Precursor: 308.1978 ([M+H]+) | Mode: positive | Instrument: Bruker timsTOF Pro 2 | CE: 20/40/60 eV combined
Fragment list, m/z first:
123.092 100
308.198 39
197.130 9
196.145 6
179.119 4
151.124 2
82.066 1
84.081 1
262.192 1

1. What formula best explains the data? C16H25N3O3
2. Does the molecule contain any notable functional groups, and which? carboxylic acid; amide; pyrazole
3. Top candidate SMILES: CC(Cc1c(C)nn(C)c1C)C(=O)NC(C)(C(=O)O)C1CC1
